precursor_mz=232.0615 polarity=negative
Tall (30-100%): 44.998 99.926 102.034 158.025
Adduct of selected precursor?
[M-H]-
Neutral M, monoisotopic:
233.0688
Which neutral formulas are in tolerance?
C12H11NO4 (-0.1 ppm), C7H12ClN5O2 (+3.5 ppm), C7H14F3NO2S (-4.1 ppm), C6H12N5O3P (+4.3 ppm); 5 CHNOPSFCl formulas within 5 ppm
Identify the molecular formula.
C12H11NO4
Can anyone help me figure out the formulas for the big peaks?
158.025 C9H4NO2-, 102.034 C7H4N-, 44.998 CHO2-
Which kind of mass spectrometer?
Orbitrap ID-X
Collision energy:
NCE 60%
